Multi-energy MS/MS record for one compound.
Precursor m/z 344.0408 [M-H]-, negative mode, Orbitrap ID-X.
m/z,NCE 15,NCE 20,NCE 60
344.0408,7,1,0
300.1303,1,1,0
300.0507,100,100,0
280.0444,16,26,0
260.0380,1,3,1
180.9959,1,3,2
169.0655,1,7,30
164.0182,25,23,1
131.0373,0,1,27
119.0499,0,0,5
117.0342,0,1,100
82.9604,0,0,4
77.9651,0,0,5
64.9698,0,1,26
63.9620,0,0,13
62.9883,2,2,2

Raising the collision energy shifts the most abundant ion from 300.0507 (C13H12F2NO3S-) to 117.0342 (C8H5O-).
Question: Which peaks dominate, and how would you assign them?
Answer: 300.0507 C13H12F2NO3S-; 280.0444 C13H11FNO3S-; 164.0182 C5H7FNO2S-; 117.0342 C8H5O-; 64.9698 HO2S-; 63.9620 O2S-
Question: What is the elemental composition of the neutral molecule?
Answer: C14H13F2NO5S
Question: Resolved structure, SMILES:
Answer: O=C(O)C1CN(S(=O)(=O)c2cc3ccccc3o2)CCC1(F)F
